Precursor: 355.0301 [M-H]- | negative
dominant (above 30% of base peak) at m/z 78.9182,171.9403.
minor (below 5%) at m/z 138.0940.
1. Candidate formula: C14H17BrN2O4
2. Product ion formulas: 171.9403 C5H3BrNO-, 138.0940 C8H12NO-, 78.9182 Br-
3. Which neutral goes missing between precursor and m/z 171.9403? C9H13NO3
4. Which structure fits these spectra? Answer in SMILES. O=C(O)C1CCCN(C(=O)CCn2cc(Br)ccc2=O)C1
5. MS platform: Bruker timsTOF Pro 2
6. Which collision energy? 60 eV
7. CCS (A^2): 182.2
